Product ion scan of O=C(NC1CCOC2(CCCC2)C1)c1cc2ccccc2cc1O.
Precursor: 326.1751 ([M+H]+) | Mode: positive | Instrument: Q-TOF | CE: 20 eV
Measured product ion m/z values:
**MAJOR (>30%)** 171.0445 [C11H7O2+]	188.0710 [C11H10NO2+]	326.1755 [C20H24NO3+]
**MODERATE (5-30%)** 95.0859 [C7H11+]	121.1013 [C9H13+]	139.1119 [C9H15O+]	156.1383 [C9H18NO+]	244.0971 [C14H14NO3+]
**MINOR (<5%)** 93.0701 [C7H9+]
Collision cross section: 179.7
